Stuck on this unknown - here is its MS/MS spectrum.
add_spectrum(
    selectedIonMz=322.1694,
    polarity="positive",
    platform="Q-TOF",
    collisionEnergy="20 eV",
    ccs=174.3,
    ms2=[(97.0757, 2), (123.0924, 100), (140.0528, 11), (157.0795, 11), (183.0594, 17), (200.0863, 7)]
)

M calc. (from [M+H]+): 322.1694 - 1.0073 = 321.1621 Da
Q: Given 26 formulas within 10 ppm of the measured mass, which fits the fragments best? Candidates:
C14H25ClFN3O2 +0.6 ppm, 95%
C15H23N5OS -0.6 ppm, 100%
C12H21F2N5O3 +2.7 ppm, 100%
C12H24FN5O2S -4.2 ppm, 100%
C13H28N3O2PS -5.8 ppm, 100%
C15H23N5OS and C12H21F2N5O3 explain the fragments about equally well. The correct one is C15H23N5OS (-0.6 ppm, RDBE 7).
Peak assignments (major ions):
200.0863 C8H14N3OS+, loss of C7H10N2
183.0594 C8H11N2OS+, loss of C7H13N3
157.0795 C7H13N2S+, loss of C8H11N3O
140.0528 C7H10NS+, loss of C8H14N4O
123.0924 C7H11N2+, loss of C8H13N3OS
Possible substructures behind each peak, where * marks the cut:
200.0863 *NC(=O)NC(CC)c1nc(C)cs1
183.0594 *C(=O)NC(CC)c1nc(C)cs1
157.0795 *NC(CC)c1nc(C)cs1
140.0528 *C(CC)c1nc(C)cs1
Answer: C15H23N5OS, s1cc(C)nc1C(CC)NC(=O)NC(C)c1cn(C)nc1C
